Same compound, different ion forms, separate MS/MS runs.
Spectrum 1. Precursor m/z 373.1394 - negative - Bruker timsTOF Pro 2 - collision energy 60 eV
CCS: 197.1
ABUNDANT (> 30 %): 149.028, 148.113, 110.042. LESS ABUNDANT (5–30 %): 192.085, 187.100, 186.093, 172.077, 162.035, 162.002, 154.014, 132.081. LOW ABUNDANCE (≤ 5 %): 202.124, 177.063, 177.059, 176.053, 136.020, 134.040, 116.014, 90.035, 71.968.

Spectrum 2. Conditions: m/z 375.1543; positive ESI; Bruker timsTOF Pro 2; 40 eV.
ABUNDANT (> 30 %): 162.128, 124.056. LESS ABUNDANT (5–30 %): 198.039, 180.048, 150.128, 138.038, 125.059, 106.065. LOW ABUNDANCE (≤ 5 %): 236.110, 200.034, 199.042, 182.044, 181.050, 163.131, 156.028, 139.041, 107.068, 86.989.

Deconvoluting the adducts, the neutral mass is 374.1467 from 373.1394 as [M-H]-; 374.1470 from 375.1543 as [M+H]+.
formula: C20H23FN2O2S
fragments: from the [M-H]- precursor, 172.077 C11H10NO-; 162.002 C8H4NOS-; 154.014 C7H5FNS-; 148.113 C10H14N-; 110.042 C6H5FN-
smiles: CC(C)(C)c1ccc(NC(=O)CSCC(=O)Nc2ccc(F)cc2)cc1
